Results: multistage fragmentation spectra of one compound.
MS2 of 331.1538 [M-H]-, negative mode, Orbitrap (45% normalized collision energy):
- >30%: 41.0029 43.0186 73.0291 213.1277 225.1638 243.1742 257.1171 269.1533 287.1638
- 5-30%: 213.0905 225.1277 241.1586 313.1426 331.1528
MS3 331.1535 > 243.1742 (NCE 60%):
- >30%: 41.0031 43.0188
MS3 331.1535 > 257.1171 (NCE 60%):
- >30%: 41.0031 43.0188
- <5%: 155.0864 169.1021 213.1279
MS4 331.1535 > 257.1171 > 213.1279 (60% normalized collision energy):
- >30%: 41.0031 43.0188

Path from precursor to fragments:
C19H23O5- -(C2O4)-> C17H23O-
C19H23O5- -(C3H6O2)-> C16H17O3- -(CO2)-> C15H17O-
1. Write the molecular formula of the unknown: C19H24O5
2. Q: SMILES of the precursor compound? C=C1CC23CC1CCC2C12CCC(O)C(C)(C(=O)O1)C2C3C(=O)O
3. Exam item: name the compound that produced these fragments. Gibberellin A4
4. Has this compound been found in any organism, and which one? Pisum sativum, Pinus sylvestris and 20 more
